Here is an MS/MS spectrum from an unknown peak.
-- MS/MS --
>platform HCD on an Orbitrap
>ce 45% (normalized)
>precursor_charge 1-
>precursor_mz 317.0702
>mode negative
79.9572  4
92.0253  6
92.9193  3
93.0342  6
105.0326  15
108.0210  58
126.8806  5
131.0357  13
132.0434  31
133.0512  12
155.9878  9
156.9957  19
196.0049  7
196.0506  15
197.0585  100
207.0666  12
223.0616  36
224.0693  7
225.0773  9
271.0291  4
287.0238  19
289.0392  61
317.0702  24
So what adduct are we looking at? [M-H]-
What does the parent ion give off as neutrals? C2H4 (ethylene) to 289.0392, C2H6O (ethanol) to 271.0291
Predicted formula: C14H14N4O3S
Q: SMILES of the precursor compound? CCOc1ccccc1S(=O)(=O)Nc1cnc2ccnn2c1
